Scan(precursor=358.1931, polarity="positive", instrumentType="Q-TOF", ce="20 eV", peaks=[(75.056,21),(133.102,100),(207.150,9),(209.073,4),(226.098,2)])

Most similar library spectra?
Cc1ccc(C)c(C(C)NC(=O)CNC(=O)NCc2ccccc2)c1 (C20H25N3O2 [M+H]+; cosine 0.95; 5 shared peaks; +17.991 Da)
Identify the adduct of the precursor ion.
[M+H]+
Uncharged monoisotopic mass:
357.1853
Candidate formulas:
C21H28NO2P (+0.2 ppm), C20H24FN3O2 (+1.6 ppm), C12H28FN5O4S (+3.4 ppm), C11H28ClN7O4 (-9.3 ppm), C10H28FN9S2 (-9.8 ppm); 48 CHNOPSFCl formulas within 10 ppm
What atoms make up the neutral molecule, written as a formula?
C20H24FN3O2
Structure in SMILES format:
Cc1ccc(C)c(C(C)NC(=O)CNC(=O)NCc2ccc(F)cc2)c1
